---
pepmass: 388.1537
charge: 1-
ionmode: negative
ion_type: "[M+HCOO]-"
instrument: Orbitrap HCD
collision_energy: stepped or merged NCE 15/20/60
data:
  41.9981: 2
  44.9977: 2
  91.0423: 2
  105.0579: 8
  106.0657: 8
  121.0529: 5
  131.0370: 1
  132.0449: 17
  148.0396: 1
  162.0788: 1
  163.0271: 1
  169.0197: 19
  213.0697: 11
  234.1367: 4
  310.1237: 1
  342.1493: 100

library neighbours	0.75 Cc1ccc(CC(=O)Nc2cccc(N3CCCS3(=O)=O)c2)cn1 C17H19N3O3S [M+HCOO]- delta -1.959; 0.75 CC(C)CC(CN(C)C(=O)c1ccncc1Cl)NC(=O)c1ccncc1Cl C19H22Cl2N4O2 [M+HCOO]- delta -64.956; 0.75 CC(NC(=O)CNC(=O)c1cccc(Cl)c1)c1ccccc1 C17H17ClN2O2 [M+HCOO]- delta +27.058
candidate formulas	C16H26FN3S2 (+0.8 ppm), C15H28ClF2NOS (+2.0 ppm), C15H25N3O4S (-3.1 ppm), C13H24F3N3O2S (+4.0 ppm); 26 CHNOPSFCl formulas within 5 ppm
formula	C15H25N3O4S
precursor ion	C16H26N3O6S-
neutral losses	CH2O2 (formic acid from the adduct) to 342.1493
smiles	COCCCN(C)C(=O)Nc1ccc(S(=O)(=O)N(C)C)c(C)c1
